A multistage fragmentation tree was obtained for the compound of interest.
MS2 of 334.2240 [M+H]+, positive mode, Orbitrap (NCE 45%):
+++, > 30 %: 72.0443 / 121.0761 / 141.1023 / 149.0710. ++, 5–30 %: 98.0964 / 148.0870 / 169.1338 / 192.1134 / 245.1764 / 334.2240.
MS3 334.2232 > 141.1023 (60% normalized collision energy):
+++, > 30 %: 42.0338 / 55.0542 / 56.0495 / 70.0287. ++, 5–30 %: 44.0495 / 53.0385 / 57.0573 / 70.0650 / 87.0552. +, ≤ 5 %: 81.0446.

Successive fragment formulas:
C17H28N5O2+ -(C10H15N3O)-> C7H13N2O+
Formula	C17H27N5O2
Smiles	CN(C)C(=O)N1CCN(C(=O)C2CCn3cncc3C2)C(C)(C)C1
